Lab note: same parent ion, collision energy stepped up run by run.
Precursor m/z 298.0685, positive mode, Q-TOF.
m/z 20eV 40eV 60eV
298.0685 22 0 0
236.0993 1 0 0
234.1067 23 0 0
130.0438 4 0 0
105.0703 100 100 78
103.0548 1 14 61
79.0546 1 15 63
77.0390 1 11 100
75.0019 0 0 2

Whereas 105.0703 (C8H9+) is the most intense fragment under gentle conditions, 77.0390 (C6H5+) prevails under harsh ones.
ADDUCT	[M+H]+
FRAGMENTS	105.0703 C8H9+; 103.0548 C8H7+; 79.0546 C6H7+; 77.0390 C6H5+
FORMULA	C12H15N3O2S2
SMILES	n1nc(CC)sc1NS(=O)(=O)CCc1ccccc1
